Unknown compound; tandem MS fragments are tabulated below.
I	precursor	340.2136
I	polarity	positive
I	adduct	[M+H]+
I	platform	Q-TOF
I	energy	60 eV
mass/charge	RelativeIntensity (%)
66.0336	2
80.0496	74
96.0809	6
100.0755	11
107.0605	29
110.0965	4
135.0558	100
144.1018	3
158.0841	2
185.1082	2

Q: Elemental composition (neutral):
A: C19H25N5O
Q: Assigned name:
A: N-methyl-N-{[(2R,3S)-1-methyl-2-(pyridin-3-yl)pyrrolidin-3-yl]methyl}-6-(methylamino)pyridine-3-carboxamide
Q: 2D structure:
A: CNc1ccc(C(=O)N(C)CC2CCN(C)C2c2cccnc2)cn1
